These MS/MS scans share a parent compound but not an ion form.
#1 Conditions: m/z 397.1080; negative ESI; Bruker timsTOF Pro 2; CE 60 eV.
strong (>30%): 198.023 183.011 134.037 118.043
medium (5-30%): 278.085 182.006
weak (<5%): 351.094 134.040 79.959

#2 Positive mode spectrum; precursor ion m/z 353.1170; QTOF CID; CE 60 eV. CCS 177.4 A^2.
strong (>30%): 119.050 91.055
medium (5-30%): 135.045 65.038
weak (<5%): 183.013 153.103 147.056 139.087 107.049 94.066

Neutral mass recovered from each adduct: 352.1098 from 397.1080 as [M+HCOO]-; 352.1097 from 353.1170 as [M+H]+.
From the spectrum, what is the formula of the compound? C16H20N2O5S. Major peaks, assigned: from the [M+HCOO]- precursor, 278.085 C14H16NO3S-; 198.023 C8H8NO3S-; 183.011 C8H7O3S-; 134.037 C8H6O2-; 118.043 C8H6O-. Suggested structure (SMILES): C1N(S(=O)(=O)c2ccc3c(c2)CCO3)CC2COCCC12C(N)=O. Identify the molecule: (3aR,7aR)-2-(2,3-dihydro-1-benzofuran-5-sulfonyl)-octahydropyrano[3,4-c]pyrrole-7a-carboxamide.
